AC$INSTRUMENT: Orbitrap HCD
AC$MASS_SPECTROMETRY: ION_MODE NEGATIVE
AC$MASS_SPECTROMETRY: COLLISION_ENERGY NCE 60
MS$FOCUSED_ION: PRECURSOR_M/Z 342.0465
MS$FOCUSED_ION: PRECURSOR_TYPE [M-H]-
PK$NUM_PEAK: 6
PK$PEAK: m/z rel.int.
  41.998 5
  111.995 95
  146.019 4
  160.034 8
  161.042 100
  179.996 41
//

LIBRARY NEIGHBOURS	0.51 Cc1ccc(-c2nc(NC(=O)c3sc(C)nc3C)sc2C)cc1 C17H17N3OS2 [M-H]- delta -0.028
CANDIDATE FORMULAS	C17H14ClN3OS (-2.4 ppm), C14H17NO5S2 (-3.0 ppm), C12H17ClF2NO4P (-4.1 ppm), C10H19ClN3O4PS (+4.5 ppm); 50 CHNOPSFCl formulas within 5 ppm
FORMULA	C17H14ClN3OS
SMILES	Cc1ccc(-c2csc(NC(=O)c3cccnc3Cl)n2)c(C)c1
NAME	2-chloro-N-[4-(2,4-dimethylphenyl)-1,3-thiazol-2-yl]pyridine-3-carboxamide
